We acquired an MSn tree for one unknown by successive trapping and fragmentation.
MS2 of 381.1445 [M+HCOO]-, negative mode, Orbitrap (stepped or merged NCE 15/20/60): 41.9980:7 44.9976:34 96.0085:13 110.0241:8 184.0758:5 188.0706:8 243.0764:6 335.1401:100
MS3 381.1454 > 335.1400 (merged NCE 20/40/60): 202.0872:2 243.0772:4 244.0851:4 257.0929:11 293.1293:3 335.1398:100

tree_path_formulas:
C21H21N2O5- -(CH2O2)-> C20H19N2O3-
What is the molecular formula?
C20H20N2O3
Write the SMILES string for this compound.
Cc1cccc(NC(=O)CN2C(=O)C3C4C=CC(C5CC45)C3C2=O)c1
